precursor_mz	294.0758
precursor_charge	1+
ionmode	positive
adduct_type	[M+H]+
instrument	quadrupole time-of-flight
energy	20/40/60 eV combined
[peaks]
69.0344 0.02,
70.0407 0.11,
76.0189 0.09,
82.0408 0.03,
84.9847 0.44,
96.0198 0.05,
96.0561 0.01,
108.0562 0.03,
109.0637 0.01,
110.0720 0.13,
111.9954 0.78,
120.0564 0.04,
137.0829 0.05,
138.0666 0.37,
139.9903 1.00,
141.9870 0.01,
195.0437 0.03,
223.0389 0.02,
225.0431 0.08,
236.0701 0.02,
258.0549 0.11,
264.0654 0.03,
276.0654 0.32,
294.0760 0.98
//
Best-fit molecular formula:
C12H12ClN5O2
Functional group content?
amide, pyridine, aryl chloride
Elucidated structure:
O=C(NC1CCOC1c1ncn[nH]1)c1ccncc1Cl
